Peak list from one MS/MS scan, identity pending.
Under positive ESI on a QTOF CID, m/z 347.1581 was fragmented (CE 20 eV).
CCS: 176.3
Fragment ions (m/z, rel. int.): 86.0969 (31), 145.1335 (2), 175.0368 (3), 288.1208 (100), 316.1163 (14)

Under [M+H]+, neutral M equals 347.1581 - 1.0073 = 346.1508 Da.
Formula: C16H21F3N2O3, +1.1 ppm, RDBE 6 (one of 65 candidates at 10 ppm).
Given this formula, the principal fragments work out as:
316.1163 C15H17F3NO3+, loss of methylamine (CH5N)
288.1208 C14H17F3NO2+, loss of C2H5NO
86.0969 C5H12N+, loss of C11H10F3NO3; leucine/isoleucine immonium
The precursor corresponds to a C16H21F3N2O3 species with structure c1cc(CC(=O)NC(CC(C)C)C(=O)NC)ccc1OC(F)(F)F.
